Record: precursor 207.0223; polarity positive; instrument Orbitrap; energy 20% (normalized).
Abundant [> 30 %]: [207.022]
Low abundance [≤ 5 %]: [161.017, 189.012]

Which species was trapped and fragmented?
[M+H]+
Formula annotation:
C9H6N2O2S
Q: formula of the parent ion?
C9H7N2O2S+
Structure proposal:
c1(-c2ccccn2)nc(C(=O)O)cs1
